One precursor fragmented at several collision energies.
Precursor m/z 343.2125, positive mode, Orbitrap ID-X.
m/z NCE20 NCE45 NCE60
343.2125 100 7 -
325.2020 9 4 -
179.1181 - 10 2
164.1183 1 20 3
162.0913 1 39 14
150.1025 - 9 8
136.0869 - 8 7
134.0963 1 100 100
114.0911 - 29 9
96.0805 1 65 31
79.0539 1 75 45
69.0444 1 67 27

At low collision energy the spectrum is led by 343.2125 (C19H27N4O2+); at high energy, 134.0963 (C9H12N+) takes over.
What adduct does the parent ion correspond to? [M+H]+. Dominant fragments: 179.1181 C10H15N2O+; 164.1183 C9H14N3+; 162.0913 C10H12NO+; 134.0963 C9H12N+; 114.0911 C6H12NO+; 96.0805 C6H10N+; 79.0539 C6H7+; 69.0444 C3H5N2+. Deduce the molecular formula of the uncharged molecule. C19H26N4O2. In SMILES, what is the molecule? Cc1cc(CCC(=O)NC2CC(Cn3cccn3)CC2O)cc(C)n1.
